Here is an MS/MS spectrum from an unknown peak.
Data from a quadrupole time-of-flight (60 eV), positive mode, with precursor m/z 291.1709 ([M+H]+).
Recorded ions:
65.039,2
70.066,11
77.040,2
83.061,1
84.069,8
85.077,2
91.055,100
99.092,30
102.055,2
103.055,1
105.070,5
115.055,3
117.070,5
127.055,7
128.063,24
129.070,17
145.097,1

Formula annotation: C16H22N2O3. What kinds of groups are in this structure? carboxylic acid; amide; tertiary amine; benzene ring; piperazine. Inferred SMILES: O=C(O)CN1CCN(C(=O)CCCc2ccccc2)CC1. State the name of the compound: 2-[4-(4-phenylbutanoyl)piperazin-1-yl]acetic acid.
